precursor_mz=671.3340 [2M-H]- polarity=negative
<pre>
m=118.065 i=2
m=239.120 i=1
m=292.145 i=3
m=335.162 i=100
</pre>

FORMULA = C18H20N6O
PRECURSOR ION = C36H39N12O2-
FRAGMENTS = 335.162 C18H19N6O-
SMILES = Cc1cc(C(=O)Nc2ccc(Cc3nnn[nH]3)cc2)c(C)n1C1CC1
INSTRUMENT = Bruker timsTOF Pro 2
COLLISION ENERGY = stepped 20/40/60 eV
CCS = 252.0
